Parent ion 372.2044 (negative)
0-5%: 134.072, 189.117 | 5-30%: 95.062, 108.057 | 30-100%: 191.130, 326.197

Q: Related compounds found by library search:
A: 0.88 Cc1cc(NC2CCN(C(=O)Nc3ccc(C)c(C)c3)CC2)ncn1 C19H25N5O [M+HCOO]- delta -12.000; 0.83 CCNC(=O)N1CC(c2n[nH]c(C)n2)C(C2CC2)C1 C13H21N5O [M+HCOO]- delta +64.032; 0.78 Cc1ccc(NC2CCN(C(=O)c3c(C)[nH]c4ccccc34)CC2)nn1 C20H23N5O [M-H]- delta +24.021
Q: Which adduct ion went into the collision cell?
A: [M+HCOO]-
Q: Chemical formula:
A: C18H25N5O
Q: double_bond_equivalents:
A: 9
Q: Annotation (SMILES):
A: C1CCCC(C#N)(C(=O)N2CCC(Nc3ccc(C)nn3)CC2)C1
Q: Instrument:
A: Bruker timsTOF Pro 2
Q: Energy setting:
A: 40 eV
Q: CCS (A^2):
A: 269.2
